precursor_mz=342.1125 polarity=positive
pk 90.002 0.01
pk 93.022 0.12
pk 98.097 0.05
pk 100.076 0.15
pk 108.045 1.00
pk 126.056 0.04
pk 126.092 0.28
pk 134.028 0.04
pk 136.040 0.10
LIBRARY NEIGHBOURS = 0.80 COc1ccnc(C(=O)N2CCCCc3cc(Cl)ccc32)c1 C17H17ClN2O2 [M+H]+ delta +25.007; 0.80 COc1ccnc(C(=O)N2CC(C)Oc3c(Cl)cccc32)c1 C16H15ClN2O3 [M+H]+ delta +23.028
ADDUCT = [M+H]+
NEUTRAL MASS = 341.1045
FORMULA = C14H19N3O5S
SMILES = C1(S(=O)(=O)N2CCOCC2)CN(C(=O)c2cccc(OC)n2)C1
INSTRUMENT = Bruker timsTOF Pro 2
COLLISION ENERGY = 40 eV
CCS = 179.5
